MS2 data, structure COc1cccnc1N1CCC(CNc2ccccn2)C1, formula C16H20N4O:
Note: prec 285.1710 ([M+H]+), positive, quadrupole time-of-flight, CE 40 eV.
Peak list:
mz,intensity,formula
78.035,22,C5H4N+
107.061,67,C6H7N2+
119.061,100,C7H7N2+
133.076,29,C8H9N2+
137.071,99,C7H9N2O+
161.071,17,C9H9N2O+
161.108,18,C10H13N2+
191.118,28,C11H15N2O+
CCS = 161.8
